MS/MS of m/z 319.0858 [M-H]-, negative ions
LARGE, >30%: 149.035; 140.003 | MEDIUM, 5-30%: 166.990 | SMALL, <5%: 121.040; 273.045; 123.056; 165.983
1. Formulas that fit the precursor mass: C16H17ClN2O3 (+1.0 ppm), C11H20ClF3N2OS (-1.9 ppm), C10H18F2O9 (+3.7 ppm), C11H19F3O5S (+8.0 ppm); 76 CHNOPSFCl formulas within 10 ppm
2. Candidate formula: C16H17ClN2O3
3. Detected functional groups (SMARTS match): amide, benzene ring, pyridine, aryl chloride
4. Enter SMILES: CCOc1c(Cl)cccc1CC(=O)Nc1c[nH]c(=O)c(C)c1
5. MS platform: Bruker timsTOF Pro 2
6. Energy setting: 40 eV
7. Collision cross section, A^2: 177.4
